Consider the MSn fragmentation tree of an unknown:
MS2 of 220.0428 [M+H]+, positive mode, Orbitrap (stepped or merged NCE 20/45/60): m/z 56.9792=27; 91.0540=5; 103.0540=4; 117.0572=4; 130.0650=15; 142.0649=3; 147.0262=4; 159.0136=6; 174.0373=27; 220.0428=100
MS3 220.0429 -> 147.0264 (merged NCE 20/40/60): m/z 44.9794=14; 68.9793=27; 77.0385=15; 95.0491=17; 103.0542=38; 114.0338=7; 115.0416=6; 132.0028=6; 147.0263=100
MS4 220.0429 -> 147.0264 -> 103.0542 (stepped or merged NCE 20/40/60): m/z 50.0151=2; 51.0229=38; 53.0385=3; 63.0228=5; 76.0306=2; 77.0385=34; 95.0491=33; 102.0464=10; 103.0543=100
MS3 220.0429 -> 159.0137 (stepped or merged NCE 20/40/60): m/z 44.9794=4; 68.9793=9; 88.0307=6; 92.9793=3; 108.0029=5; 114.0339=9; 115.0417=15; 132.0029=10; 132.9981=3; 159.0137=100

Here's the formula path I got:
C11H10NO2S+ -(C2H5O2)-> C9H5NS+
Formula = C11H9NO2S
Name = 2-(4-methylphenyl)-1,3-thiazole-4-carboxylic Acid
Smiles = Cc1ccc(-c2nc(C(=O)O)cs2)cc1
